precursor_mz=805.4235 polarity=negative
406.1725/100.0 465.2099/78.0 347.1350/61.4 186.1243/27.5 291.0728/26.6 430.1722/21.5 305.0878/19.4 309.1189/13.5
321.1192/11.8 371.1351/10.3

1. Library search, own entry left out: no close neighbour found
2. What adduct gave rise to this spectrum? [M-H]-
3. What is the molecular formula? C42H56F2N8O6
4. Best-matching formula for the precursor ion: C42H55F2N8O6-
5. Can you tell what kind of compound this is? Carboxylic acids and derivatives / Amino acids, peptides, and analogues
6. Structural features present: amide, alcohol, secondary amine, benzene ring, indole, pyrrolidine, aryl fluoride
7. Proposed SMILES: CCC(NC(=O)C(C)NC)C(=O)N1CC(O)CC1Cc1c(-c2[nH]c3cc(F)ccc3c2CC2CC(O)CN2C(=O)C(CC)NC(=O)C(C)NC)[nH]c2cc(F)ccc12
8. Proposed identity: Birinapant
9. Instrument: Orbitrap ID-X
10. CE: 45% (normalized)
